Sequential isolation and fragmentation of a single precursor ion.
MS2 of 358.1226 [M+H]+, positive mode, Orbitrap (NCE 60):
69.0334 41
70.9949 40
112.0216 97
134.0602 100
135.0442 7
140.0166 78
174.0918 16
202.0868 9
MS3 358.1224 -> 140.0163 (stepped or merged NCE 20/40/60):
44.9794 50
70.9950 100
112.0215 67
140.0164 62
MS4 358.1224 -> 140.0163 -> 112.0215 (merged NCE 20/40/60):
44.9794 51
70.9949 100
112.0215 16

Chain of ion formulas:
C18H20N3O3S+ -(C12H14N2O2)-> C6H6NOS+ -(CO)-> C5H6NS+
{"formula": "C18H19N3O3S", "smiles": "COc1ccc(-c2nc(CCNC(=O)c3sc(C)nc3C)co2)cc1"}
